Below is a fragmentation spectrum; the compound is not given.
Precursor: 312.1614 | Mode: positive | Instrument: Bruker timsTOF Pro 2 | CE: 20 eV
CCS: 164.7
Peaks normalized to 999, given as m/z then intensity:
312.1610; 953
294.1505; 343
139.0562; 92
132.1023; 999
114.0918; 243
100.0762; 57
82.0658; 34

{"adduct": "[M+H]+", "formula": "C16H22FNO4", "smiles": "COc1ccc(CCC(=O)N2CC(OC)CC2CO)cc1F"}
